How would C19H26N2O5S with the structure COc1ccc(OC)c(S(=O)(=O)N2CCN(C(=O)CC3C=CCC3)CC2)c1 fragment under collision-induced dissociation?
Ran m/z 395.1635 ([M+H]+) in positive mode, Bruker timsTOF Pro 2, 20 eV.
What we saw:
mz  height
67.0546  27
109.0652  35
287.1067  963
289.1047  61
395.1641  1000
